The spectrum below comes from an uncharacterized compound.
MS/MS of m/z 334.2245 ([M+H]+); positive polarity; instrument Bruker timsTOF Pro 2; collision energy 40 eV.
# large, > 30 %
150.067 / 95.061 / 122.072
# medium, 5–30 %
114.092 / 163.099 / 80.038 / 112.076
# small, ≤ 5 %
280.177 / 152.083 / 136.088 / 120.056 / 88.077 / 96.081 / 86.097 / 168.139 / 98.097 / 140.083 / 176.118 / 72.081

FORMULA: C17H27N5O2
SMILES: CN1CCOC(CN(CC2CC2)C(=O)c2cnc(N(C)C)cn2)C1
